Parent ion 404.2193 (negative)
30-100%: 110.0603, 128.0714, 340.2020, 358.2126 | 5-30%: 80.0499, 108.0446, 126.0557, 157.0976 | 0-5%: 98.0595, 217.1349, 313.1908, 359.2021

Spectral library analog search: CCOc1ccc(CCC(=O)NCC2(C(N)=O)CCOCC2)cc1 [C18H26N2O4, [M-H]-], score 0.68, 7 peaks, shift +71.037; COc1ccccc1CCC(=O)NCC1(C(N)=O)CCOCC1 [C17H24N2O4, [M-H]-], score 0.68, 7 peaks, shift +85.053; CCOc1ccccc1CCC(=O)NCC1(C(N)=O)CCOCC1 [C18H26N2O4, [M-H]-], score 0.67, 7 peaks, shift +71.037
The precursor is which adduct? [M+HCOO]-
Which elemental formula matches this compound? C20H29N3O3
What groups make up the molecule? amide; tertiary amine; benzene ring; piperidine
Which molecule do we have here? 1-benzyl-N-[(4-carbamoyloxan-4-yl)methyl]piperidine-3-carboxamide
Translate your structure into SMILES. NC(=O)C1(CNC(=O)C2CCCN(Cc3ccccc3)C2)CCOCC1
Which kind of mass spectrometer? Bruker timsTOF Pro 2
CE: 40 eV
CCS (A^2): 212.2
